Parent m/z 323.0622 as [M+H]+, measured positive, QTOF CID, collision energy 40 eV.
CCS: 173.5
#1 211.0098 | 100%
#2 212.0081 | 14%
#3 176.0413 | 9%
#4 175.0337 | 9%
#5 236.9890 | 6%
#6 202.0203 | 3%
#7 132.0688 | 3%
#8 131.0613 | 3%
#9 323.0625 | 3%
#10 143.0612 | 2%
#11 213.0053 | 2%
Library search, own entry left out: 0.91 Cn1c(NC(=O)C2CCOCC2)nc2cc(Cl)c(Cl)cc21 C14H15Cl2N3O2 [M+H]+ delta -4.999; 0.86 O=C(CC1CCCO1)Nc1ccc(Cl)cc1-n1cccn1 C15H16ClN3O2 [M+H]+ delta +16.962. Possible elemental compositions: C10H18ClF3N2S2 (-0.9 ppm), C15H15ClN2O2S (+2.0 ppm), C9H11FN4O8 (-3.6 ppm), C14H4F2N8 (+6.9 ppm), C10H12F6N2OS (-7.9 ppm); 99 CHNOPSFCl formulas within 10 ppm. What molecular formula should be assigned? C15H15ClN2O2S. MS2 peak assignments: 236.9890 C10H6ClN2OS+; 211.0098 C9H8ClN2S+; 202.0203 C10H6N2OS+. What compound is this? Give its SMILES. O=C(Nc1cccnc1-c1ccc(Cl)s1)C1CCOCC1.
